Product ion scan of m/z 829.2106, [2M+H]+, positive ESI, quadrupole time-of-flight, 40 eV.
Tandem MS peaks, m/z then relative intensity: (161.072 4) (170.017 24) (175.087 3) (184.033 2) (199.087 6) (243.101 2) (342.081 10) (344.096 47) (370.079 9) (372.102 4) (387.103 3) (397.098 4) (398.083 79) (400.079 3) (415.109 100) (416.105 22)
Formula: C19H16ClFN6O2
Precursor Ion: C38H33Cl2F2N12O4+
Rdbe: 14
Smiles: Cc1c(C(=O)Nc2ccc3c(c2)N(C(N)=O)CC3)nnn1-c1ccc(Cl)cc1F
Name: 6-[1-(4-chloro-2-fluorophenyl)-5-methyl-1H-1,2,3-triazole-4-amido]-2,3-dihydro-1H-indole-1-carboxamide
